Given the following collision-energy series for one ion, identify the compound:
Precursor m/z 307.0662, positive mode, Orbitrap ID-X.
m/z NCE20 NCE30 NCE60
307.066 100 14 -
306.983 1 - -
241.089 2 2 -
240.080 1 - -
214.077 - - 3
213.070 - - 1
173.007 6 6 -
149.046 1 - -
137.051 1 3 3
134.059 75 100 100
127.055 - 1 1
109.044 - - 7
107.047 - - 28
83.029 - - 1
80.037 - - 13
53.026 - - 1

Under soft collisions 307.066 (C13H12FN4O2S+) leads; under hard collisions 134.059 (C6H6N4+) leads.
adduct	[M+H]+
fragments	134.059 C6H6N4+
formula	C13H11FN4O2S
smiles	Cc1cc(S(=O)(=O)Nc2cccn3cnnc23)ccc1F
name	4-FLUORO-3-METHYL-N-{[1,2,4]TRIAZOLO[4,3-A]PYRIDIN-8-YL}BENZENE-1-SULFONAMIDE
